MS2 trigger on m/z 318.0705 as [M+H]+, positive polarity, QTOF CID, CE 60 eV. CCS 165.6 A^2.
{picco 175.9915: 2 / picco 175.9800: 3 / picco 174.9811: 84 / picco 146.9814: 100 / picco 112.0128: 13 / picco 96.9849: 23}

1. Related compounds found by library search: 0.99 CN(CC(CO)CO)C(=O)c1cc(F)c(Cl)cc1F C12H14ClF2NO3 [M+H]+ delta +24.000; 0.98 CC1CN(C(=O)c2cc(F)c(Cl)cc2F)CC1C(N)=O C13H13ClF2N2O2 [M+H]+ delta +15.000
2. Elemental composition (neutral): C14H14ClF2NO3
3. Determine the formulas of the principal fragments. 174.9811 C9H2ClNO+; 146.9814 C6H2ClF2+; 112.0128 C6H2F2+
4. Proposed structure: COC(=O)C1CCN(C(=O)c2cc(F)c(F)cc2Cl)CC1
